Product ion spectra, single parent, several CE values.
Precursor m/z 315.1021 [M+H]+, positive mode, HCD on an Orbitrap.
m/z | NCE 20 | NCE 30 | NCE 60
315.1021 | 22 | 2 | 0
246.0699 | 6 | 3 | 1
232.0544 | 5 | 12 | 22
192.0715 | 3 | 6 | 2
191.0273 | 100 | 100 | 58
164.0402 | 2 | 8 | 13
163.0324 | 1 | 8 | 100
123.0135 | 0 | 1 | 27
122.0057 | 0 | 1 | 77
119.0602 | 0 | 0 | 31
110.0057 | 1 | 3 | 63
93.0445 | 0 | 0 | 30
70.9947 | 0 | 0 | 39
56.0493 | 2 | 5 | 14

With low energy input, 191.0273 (C9H7N2OS+) is the prominent product ion; with high energy input, 163.0324 (C8H7N2S+) is.
{"fragments": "232.0544 C11H10N3OS+; 191.0273 C9H7N2OS+; 164.0402 C8H8N2S+; 163.0324 C8H7N2S+; 110.0057 C5H4NS+; 93.0445 C5H5N2+; 56.0493 C3H6N+", "formula": "C14H14N6OS", "smiles": "Cc1nc(-n2cccc2)sc1C(=O)N1CC(n2ccnn2)C1"}
